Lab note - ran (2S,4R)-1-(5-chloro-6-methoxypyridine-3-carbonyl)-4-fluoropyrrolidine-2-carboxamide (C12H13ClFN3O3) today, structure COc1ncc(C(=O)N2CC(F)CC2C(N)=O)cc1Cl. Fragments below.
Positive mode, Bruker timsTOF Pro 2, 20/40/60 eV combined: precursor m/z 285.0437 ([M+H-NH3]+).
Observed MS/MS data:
**S (over 30%)** 170.0007 [C7H5ClNO2+]
**M (5 to 30%)** 72.9840,114.0108 [C5H5ClN+],126.9825,142.0057 [C6H5ClNO+]
**W (up to 5%)** 78.0342 [C5H4N+],86.9995,98.9873
CCS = 158.1
